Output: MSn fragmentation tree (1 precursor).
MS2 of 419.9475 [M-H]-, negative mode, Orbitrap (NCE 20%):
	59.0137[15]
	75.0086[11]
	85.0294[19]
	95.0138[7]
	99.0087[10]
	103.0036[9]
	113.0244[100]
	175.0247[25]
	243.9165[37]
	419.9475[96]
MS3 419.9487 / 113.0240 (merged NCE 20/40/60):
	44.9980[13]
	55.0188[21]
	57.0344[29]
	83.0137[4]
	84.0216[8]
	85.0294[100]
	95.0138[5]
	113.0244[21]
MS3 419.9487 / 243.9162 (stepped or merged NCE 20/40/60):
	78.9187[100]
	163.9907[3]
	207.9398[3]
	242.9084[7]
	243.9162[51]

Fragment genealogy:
C14H12BrClNO7-, minus C9H7BrClNO4 gives C5H5O3-
C14H12BrClNO7-, minus C6H8O6 gives C8H4BrClNO-
Formula: C14H13BrClNO7
Class: Carbohydrates and carbohydrate conjugates
Smiles: O=C(O)C1OC(Oc2c[nH]c3ccc(Br)c(Cl)c23)C(O)C(O)C1O
